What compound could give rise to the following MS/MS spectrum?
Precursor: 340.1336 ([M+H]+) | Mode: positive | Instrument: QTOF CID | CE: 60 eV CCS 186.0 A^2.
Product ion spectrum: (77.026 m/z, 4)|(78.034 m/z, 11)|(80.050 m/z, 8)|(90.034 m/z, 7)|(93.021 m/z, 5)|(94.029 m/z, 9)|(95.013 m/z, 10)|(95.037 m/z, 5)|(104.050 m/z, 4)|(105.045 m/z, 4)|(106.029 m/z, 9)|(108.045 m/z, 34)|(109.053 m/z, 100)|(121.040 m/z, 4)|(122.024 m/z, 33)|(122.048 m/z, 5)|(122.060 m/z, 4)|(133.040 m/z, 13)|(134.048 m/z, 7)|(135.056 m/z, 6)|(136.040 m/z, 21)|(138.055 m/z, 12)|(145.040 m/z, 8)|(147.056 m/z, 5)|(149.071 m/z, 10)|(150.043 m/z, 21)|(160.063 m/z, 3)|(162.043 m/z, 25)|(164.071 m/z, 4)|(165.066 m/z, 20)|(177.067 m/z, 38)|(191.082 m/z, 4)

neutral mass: 339.1253
precursor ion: C15H22N3O4S+
fragments: 177.067 C9H9N2O2+, 109.053 C6H7NO+, 108.045 C6H6NO+
formula: C15H21N3O4S
smiles: N1(C(=O)c2ccc(OC)nc2)CC(S(=O)(=O)NC2CCCC2)C1
